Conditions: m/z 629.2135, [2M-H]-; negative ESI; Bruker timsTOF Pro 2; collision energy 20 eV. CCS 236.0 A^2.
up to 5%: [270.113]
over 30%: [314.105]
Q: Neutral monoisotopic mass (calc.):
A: 315.1107
Q: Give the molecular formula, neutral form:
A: C17H17NO5
Q: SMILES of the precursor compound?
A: COc1ccc2c(c1)CCCCN2C(=O)c1cc(C(=O)O)co1
Q: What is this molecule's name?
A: 5-(7-methoxy-2,3,4,5-tetrahydro-1H-1-benzazepine-1-carbonyl)furan-3-carboxylic acid
